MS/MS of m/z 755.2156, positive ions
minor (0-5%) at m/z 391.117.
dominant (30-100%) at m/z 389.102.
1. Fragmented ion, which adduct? [2M+Na]+
2. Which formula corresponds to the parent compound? C19H15FN4O3
3. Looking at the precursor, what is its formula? C38H30F2N8NaO6+
4. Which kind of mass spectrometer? Bruker timsTOF Pro 2
5. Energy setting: 20 eV
6. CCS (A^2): 256.1
